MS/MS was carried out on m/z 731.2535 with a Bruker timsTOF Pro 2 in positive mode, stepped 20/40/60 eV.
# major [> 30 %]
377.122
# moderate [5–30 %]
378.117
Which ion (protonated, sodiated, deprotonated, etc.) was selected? [2M+Na]+
Elemental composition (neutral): C18H18N4O4
